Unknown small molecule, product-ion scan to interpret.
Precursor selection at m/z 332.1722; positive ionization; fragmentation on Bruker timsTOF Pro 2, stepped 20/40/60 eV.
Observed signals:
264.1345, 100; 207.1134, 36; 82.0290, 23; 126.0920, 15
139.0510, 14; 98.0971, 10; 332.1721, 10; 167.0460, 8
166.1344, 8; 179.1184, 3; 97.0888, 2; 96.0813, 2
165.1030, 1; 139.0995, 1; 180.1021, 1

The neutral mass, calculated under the [M+H]+ assumption, is 332.1722 - 1.0073 = 331.1649 Da.
35 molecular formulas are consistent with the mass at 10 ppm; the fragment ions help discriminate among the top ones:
C16H21N5O3 +1.5 ppm, 100%
C11H22ClN9O +4.0 ppm, 100%
C10H22N9O2P +4.6 ppm, 100%
C14H20F3N5O +8.8 ppm, 90%
Coverage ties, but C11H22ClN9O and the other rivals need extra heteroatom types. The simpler C16H21N5O3 is right (+1.5 ppm; RDBE 9).
Peak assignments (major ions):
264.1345 C13H18N3O3+, loss of C3H4N2
139.0510 C6H7N2O2+, loss of C10H15N3O
126.0920 C7H12NO+, loss of C9H10N4O2
98.0971 C6H12N+, loss of C10H10N4O3
82.0290 C4H4NO+, loss of C12H18N4O2
Fragment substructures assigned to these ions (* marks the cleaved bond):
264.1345 *CC1CCCCN1C(=O)Cn1ccc(=O)n(C)c1=O
139.0510 *Cn1ccc(=O)n(C)c1=O
98.0971 *CC1CCCCN1*
Solution: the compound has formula C16H21N5O3 and SMILES O=c1n(CC(=O)N2CCCCC2Cn2cccn2)ccc(=O)n1C.
